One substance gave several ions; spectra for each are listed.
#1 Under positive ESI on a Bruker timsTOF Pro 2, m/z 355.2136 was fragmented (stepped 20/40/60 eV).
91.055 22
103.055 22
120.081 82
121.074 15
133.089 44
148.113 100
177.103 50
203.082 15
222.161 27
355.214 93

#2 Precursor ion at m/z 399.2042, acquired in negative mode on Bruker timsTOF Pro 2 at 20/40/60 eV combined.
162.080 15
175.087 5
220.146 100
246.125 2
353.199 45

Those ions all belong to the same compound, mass 354.2063 from 355.2136 as [M+H]+; 354.2060 from 399.2042 as [M+HCOO]-.
formula: C20H26N4O2
fragments: from the [M+H]+ precursor, 222.161 C12H20N3O+, 177.103 C10H13N2O+, 148.113 C10H14N+, 133.089 C9H11N+, 120.081 C8H10N+
smiles: CN(C)CC(NC(=O)CNC(=O)NCc1ccccc1)c1ccccc1
